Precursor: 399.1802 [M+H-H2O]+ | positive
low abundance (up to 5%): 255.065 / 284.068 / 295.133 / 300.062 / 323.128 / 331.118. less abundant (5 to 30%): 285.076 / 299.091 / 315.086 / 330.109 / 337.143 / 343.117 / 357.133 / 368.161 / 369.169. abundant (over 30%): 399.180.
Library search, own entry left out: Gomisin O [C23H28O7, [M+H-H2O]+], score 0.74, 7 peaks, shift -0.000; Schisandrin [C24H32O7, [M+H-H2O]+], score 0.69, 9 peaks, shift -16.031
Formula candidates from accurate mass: C23H28O7 (0.0 ppm), C10H26F5N8O2P (-0.4 ppm), C18H35Cl2FN2OS (+0.9 ppm), C20H28N6S2 (+4.3 ppm), C13H29FN6O6S (-4.4 ppm); 66 CHNOPSFCl formulas within 5 ppm
Anyone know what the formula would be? C23H28O7
What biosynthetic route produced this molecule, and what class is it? Shikimates and Phenylpropanoids > Lignans
Compound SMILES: C1(C)(O)Cc2cc(OC)c(OC)c(OC)c2-c2c(cc3c(c2OC)OCO3)CC1C
Compound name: Besigomsin
MS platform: Orbitrap ID-X, MSn scans merged into one pseudo-MS2
Which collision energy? NCE 15/20/30/40/60 merged
